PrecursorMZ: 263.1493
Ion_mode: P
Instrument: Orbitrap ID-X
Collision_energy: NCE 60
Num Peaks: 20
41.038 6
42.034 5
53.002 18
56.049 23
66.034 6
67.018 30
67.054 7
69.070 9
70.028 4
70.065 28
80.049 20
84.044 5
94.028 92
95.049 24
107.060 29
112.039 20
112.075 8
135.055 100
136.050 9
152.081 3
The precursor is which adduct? [M+H]+
Candidate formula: C13H18N4O2
SMILES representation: Cc1ncc(C(=O)NC2(CC(N)=O)CCC2)c(C)n1
